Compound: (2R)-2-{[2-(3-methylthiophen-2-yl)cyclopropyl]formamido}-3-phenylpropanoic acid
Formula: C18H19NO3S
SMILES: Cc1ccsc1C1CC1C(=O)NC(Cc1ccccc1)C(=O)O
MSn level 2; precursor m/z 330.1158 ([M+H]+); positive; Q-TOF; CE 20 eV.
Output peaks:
m/z 120.081  6 (C8H10N+) | 131.049  3 (C9H7O+) | 137.042  8 (C8H9S+) | 165.037  100 (C9H9OS+) | 166.086  3 (C9H12NO2+) | 167.033  6 | 186.092  2 (C12H12NO+) | 284.110  3 (C17H18NOS+).
